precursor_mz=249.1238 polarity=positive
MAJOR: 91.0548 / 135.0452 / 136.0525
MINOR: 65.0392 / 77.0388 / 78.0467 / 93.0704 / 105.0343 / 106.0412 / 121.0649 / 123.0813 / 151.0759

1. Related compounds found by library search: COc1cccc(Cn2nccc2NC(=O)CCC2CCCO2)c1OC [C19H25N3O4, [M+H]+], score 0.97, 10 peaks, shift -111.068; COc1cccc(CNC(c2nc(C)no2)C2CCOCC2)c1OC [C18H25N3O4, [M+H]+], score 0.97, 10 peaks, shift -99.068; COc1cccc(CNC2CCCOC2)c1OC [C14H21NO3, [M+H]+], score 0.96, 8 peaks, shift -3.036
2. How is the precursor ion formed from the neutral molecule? [M+H]+
3. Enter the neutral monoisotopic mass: 248.1161
4. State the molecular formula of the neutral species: C13H16N2O3
5. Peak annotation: 136.0525 C8H8O2+, 135.0452 C8H7O2+, 91.0548 C7H7+
6. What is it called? N-[(2,3-dimethoxyphenyl)methyl]-5-methyl-1,2-oxazol-3-amine
7. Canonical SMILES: c1ccc(OC)c(OC)c1CNc1cc(C)on1
8. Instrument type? Bruker timsTOF Pro 2
9. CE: 40 eV
10. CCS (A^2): 152.4
